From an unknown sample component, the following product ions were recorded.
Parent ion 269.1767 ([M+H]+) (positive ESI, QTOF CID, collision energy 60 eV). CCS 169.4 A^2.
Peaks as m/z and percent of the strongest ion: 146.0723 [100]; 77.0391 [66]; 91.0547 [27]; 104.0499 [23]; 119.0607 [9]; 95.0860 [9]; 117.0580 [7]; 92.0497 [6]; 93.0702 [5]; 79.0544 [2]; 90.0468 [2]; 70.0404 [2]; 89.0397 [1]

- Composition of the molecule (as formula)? C16H20N4
- What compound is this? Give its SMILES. C1C(CNCc2nncn2-c2ccccc2)CC2CC12
